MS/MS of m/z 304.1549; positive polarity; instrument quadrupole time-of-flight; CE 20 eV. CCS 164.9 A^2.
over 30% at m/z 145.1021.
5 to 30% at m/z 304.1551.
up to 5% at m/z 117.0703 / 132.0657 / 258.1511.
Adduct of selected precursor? [M+H]+
Predicted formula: C17H21NO4
Label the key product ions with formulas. 145.1021 C11H13+; 132.0657 C5H10NO3+
m/z 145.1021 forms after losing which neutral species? C6H9NO4
Structural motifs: carboxylic acid, amide, benzene ring, morpholine
Give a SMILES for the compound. C1COC(C(=O)O)CN1C(=O)C1(C)CCCc2ccccc21
